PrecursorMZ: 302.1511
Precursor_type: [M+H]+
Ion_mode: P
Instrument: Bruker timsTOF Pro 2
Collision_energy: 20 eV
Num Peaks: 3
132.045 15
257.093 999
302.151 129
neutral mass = 301.1426
candidate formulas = C16H19N3O3 (+3.9 ppm), C8H24ClN7OS (-4.4 ppm), C16H19F4N (-5.1 ppm), C13H23ClF3NO (+6.0 ppm); 30 CHNOPSFCl formulas within 10 ppm
formula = C16H19N3O3
groups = ester, methoxy, tertiary amine, benzene ring
name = methyl 2-(3-{4-[(dimethylamino)methyl]phenyl}-1,2,4-oxadiazol-5-yl)cyclopropane-1-carboxylate
smiles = C1(C(=O)OC)CC1c1nc(-c2ccc(CN(C)C)cc2)no1
